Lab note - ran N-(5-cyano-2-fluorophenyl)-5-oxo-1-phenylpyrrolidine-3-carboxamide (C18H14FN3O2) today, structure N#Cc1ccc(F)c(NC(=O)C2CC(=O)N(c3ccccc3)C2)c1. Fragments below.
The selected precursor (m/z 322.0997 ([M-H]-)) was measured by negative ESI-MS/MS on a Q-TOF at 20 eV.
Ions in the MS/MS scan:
302.094	999
143.025	644
183.056	269
322.102	44
Ion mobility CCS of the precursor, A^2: 179.0
